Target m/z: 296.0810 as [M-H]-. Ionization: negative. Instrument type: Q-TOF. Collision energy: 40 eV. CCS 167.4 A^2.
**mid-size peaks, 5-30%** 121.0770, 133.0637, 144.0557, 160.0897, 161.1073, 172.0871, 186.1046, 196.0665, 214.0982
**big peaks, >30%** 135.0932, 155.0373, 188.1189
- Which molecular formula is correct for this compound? C13H16ClN3O3
- What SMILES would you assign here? CC(C)c1ncc(Cl)c(C(=O)N2CCCC2C(=O)O)n1
